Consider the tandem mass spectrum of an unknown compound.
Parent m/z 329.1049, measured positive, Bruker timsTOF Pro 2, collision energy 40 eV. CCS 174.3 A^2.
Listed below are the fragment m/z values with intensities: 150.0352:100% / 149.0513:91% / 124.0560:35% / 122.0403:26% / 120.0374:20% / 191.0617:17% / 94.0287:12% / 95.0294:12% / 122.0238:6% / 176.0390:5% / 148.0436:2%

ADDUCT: [M+H]+
FORMULA: C16H13FN4O3
SMILES: Cc1nc(C(NC(=O)c2ncccc2O)c2ccccc2F)no1
